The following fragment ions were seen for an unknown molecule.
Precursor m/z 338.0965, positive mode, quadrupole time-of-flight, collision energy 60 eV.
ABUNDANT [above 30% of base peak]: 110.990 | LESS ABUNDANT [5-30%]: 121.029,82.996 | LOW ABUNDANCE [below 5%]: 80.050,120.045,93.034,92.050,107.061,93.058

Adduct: [M+H]+
Precursor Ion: C18H16N3O2S+
Formula: C18H15N3O2S
Rdbe: 13
Groups: amide, benzene ring, pyridine, thiophene
Smiles: O=C(NCc1ccncc1)c1ccc(NC(=O)c2ccsc2)cc1
